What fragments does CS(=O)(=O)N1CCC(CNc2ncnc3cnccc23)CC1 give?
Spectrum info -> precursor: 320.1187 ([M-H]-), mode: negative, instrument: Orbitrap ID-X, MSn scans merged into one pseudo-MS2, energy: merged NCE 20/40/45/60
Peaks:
41.0144 | 6 / 50.0035 | 3 / 63.9623 | 4 "O2S-" / 78.9733 | 7 "HNO2S-" / 91.0302 | 5 / 93.9967 | 8 "CH4NO2S-" / 118.0411 | 49 / 143.0365 | 3 "C7H3N4-" / 145.0518 | 86 "C7H5N4-" / 158.0599 | 15 "C8H6N4-" / 242.1410 | 100 "C13H16N5-" / 320.1176 | 33 "C14H18N5O2S-".
